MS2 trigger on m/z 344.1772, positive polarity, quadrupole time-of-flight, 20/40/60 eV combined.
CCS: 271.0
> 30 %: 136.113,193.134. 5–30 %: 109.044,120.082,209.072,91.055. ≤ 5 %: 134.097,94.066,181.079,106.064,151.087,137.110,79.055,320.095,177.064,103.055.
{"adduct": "[M+H]+", "neutral_mass": "343.1696", "formula": "C19H22FN3O2", "name": "2-({[(4-fluorophenyl)methyl]carbamoyl}amino)-N-[2-(propan-2-yl)phenyl]acetamide", "smiles": "CC(C)c1ccccc1NC(=O)CNC(=O)NCc1ccc(F)cc1"}
